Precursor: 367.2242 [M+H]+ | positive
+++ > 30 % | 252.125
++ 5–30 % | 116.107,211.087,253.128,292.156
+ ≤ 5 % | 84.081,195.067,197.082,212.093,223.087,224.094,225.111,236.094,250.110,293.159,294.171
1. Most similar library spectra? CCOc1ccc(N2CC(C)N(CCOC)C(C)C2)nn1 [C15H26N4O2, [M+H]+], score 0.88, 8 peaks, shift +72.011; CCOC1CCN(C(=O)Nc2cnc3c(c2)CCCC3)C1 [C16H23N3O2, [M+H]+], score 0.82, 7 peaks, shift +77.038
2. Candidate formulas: C20H26N6O (+0.3 ppm), C22H29F3O (-0.3 ppm), C17H27FN6O2 (-2.8 ppm); 38 CHNOPSFCl formulas within 10 ppm
3. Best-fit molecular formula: C20H26N6O
4. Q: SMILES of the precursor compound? C(CN1C(C)CN(c2ncnc3c2ncn3-c2ccccc2)CC1C)OC
5. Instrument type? Bruker timsTOF Pro 2
6. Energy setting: 40 eV
7. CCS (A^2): 195.1
